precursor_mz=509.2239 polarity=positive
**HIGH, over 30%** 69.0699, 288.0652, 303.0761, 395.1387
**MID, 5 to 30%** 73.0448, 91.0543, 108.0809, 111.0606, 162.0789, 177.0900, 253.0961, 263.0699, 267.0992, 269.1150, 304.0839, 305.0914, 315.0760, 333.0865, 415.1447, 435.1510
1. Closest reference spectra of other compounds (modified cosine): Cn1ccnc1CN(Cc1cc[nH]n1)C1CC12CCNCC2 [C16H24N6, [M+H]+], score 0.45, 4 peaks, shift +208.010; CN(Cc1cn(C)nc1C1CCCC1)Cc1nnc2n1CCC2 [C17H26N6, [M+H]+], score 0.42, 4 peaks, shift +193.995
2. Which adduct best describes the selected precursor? [M+H]+
3. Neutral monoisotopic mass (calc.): 508.2165
4. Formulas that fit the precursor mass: C24H31ClF2N6O2 (+0.2 ppm), C21H37ClF4N2O3S (+3.3 ppm), C21H31F3N4O7 (+4.2 ppm), C24H40Cl2FN2O2P (-4.4 ppm); 161 CHNOPSFCl formulas within 5 ppm
5. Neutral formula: C24H31ClF2N6O2
6. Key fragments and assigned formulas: 395.1387 C20H20ClN6O+; 303.0761 C13H12ClN6O+; 288.0652 C13H11ClN5O+
7. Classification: Organoheterocyclic compounds > Benzimidazoles
8. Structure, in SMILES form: C(CC(C)(C)O)n1c(=O)n(C)c2ccc(Nc3nc(N4CC(C)C(F)(F)C(C)C4)ncc3Cl)cc21
9. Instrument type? Orbitrap ID-X
10. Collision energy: NCE 60
